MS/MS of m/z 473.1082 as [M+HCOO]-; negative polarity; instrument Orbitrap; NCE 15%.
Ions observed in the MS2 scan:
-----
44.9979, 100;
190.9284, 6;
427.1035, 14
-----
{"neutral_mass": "428.1099", "formula": "C22H25BrN2O2", "fragments": "427.1035 C22H24BrN2O2-", "smiles": "Cc1ccccc1CNC(=O)C1(C)CCCN(C(=O)c2ccccc2Br)C1", "name": "1-(2-bromobenzoyl)-3-methyl-N-[(2-methylphenyl)methyl]piperidine-3-carboxamide"}
